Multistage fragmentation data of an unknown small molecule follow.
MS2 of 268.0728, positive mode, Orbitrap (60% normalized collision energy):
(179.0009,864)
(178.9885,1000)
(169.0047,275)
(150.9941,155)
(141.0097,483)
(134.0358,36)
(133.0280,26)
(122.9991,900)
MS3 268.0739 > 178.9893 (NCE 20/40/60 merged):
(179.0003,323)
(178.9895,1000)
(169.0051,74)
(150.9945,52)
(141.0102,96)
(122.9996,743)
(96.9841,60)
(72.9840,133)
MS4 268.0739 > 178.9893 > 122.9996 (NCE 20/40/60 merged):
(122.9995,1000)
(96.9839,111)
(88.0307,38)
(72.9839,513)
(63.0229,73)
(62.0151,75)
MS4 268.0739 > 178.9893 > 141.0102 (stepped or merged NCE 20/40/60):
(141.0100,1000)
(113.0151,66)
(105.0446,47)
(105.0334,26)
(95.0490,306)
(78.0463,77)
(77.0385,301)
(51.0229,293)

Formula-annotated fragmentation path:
C13H15ClNO3+ -(C4H11NO)-> C9H4ClO2+ -(C2O2)-> C7H4Cl+
What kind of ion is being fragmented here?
[M+H]+
Which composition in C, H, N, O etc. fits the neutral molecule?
C13H14ClNO3
Output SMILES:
CC(C)(O)CNC(=O)c1ccc(Cl)c2occc12
